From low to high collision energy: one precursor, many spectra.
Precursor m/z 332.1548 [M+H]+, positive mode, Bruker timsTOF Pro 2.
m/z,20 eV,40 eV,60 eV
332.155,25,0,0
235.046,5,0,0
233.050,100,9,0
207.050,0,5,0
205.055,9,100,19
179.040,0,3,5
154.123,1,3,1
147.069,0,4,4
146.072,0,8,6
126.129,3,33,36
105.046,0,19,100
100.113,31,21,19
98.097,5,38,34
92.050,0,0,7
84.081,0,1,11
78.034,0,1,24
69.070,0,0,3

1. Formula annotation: C16H21N5OS
2. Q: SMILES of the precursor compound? CC1CCN(C(=O)C(C)Sc2n[nH]c(-c3ccccn3)n2)CC1
